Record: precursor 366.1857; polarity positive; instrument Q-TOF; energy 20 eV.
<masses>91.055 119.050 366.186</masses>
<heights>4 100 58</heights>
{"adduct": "[M+H]+", "neutral_mass": "365.1773", "formula": "C18H27N3O3S", "fragments": "119.050 C8H7O+, 91.055 C7H7+", "smiles": "Cc1cccc(C(=O)N2CCN(S(=O)(=O)N3CCCCCC3)CC2)c1"}
